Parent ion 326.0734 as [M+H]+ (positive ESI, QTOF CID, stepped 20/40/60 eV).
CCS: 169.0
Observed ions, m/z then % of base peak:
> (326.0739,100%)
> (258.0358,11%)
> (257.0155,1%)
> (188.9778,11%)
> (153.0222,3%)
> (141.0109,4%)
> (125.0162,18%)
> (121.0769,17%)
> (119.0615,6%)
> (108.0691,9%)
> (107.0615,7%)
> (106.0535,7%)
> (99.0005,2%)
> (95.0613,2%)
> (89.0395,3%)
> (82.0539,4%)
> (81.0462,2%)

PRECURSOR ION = C14H17ClN3O2S+
FORMULA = C14H16ClN3O2S
RDBE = 8
GROUPS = sulfonamide; benzene ring; pyrrolidine; imidazole; aryl chloride
SMILES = Cc1ccc(S(=O)(=O)N2CCCC2c2ncc[nH]2)c(Cl)c1
